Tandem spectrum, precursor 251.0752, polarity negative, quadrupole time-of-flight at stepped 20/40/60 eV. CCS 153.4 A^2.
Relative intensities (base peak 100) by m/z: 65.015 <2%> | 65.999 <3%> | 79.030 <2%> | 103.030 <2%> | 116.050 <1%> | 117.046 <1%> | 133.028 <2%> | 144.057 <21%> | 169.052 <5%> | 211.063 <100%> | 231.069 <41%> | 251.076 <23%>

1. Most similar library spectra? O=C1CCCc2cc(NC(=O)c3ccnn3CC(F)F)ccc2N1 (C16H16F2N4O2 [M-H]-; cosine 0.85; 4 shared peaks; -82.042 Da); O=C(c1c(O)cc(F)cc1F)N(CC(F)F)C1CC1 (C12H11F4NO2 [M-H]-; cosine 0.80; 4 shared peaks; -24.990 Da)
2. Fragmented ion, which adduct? [M-H]-
3. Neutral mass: 252.0823
4. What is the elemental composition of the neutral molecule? C11H10F2N4O
5. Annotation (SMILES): O=C(NCC(F)F)c1cc(-c2ccncc2)[nH]n1
